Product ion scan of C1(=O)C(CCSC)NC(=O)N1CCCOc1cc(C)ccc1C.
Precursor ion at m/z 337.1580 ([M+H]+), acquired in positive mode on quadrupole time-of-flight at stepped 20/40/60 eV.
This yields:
medium, 5–30 % at m/z 82.029 111.056 139.051 139.088 158.028 167.082 187.091.
tall, > 30 % at m/z 215.086.
